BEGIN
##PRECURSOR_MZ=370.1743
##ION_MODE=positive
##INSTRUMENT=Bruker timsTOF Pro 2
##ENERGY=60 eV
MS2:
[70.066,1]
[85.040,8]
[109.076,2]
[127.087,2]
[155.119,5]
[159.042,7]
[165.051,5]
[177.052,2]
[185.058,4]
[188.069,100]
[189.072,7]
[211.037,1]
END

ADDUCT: [M+H]+
FORMULA: C18H22F3N3O2
SMILES: CN1C(=O)CCC(C(=O)N2CCC(N)C2)C1c1ccc(C(F)(F)F)cc1
